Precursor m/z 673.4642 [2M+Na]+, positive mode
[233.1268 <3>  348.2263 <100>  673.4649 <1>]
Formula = C17H31N3O3
Fragments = 348.2263 C17H31N3NaO3+; 233.1268 C11H18N2NaO2+
Groups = amide, urea, morpholine
Smiles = CC1(C)CN(C(=O)NCCNC(=O)CC2CCCCC2)CCO1
Instrument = Bruker timsTOF Pro 2
Collision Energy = 20/40/60 eV combined
Ccs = 268.7
